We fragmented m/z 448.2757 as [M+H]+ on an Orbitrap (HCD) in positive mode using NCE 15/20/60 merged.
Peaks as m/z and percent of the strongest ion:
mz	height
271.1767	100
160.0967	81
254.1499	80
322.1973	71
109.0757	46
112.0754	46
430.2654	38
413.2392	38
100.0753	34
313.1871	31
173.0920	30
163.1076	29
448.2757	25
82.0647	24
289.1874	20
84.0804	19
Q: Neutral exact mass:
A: 447.2693
Q: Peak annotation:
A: 430.2654 C19H36N5O6+, 413.2392 C19H33N4O6+, 322.1973 C13H28N3O6+, 271.1767 C12H23N4O3+, 254.1499 C12H20N3O3+, 160.0967 C7H14NO3+, 112.0754 C6H10NO+, 109.0757 C6H9N2+
Q: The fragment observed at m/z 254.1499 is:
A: C12H20N3O3+
Q: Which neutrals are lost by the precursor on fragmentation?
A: H2O (water) to 430.2654
Q: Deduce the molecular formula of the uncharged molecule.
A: C19H37N5O7
Q: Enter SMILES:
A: CNC1C(O)C(OC2C(N)CC(N)C(OC3OC(CN)=CCC3N)C2O)OCC1(C)O
Q: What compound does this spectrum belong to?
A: sisomicin
Q: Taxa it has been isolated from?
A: Micromonospora inyonensis
